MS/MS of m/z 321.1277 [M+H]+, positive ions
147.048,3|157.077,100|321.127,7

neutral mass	320.1195
candidate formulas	C14H25O4PS (-2.2 ppm), C16H20N2O3S (+3.0 ppm), C16H20F4S (-5.5 ppm); 57 CHNOPSFCl formulas within 10 ppm
formula	C16H20N2O3S
fragments	157.077 C10H9N2+, 147.048 C6H11O2S+
smiles	C(CC1CCCO1)S(=O)(=O)Cc1ccn(-c2ccccc2)n1
name	3-{[2-(oxolan-2-yl)ethanesulfonyl]methyl}-1-phenyl-1H-pyrazole
instrument	Bruker timsTOF Pro 2
collision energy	20 eV
ccs	173.3
